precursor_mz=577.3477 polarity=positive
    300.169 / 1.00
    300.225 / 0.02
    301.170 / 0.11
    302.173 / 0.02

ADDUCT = [2M+Na]+
FORMULA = C15H23N3O2
INSTRUMENT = Bruker timsTOF Pro 2
COLLISION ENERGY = 20 eV
CCS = 232.7
